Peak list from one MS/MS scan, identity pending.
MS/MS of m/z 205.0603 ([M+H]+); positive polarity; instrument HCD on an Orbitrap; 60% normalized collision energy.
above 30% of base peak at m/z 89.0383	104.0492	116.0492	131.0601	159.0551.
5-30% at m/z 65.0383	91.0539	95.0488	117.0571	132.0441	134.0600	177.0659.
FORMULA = C10H8N2O3
SMILES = O=C(O)c1cccc(-n2cc[nH]c2=O)c1
